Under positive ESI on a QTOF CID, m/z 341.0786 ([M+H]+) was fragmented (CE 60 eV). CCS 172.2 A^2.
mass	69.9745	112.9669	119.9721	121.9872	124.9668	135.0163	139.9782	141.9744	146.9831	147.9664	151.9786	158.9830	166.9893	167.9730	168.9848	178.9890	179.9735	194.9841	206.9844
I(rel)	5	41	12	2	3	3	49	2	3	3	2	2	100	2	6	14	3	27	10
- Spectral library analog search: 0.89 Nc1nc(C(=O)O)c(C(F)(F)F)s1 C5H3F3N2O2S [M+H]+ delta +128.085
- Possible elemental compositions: C12H15F3N2O4S (+2.5 ppm), C10H12F4N6OS (-4.8 ppm), C9H15Cl2FN8O (-4.9 ppm), C16H18Cl2N2O2 (-9.4 ppm); 117 CHNOPSFCl formulas within 10 ppm
- MolecularFormula: C12H15F3N2O4S
- What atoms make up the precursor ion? C12H16F3N2O4S+
- Proposed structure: CCOC(=O)c1nc(NC(=O)COC(C)C)sc1C(F)(F)F
- Compound: ethyl 2-[2-(propan-2-yloxy)acetamido]-5-(trifluoromethyl)-1,3-thiazole-4-carboxylate
